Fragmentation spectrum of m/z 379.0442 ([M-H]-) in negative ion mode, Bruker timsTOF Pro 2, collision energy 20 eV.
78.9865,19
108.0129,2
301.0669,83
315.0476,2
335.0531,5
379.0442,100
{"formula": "C13H17FN2O6S2", "precursor_ion": "C13H16FN2O6S2-", "smiles": "CS(=O)(=O)N(CC(=O)O)CC1CN(C(=O)c2ccc(F)s2)CCO1"}
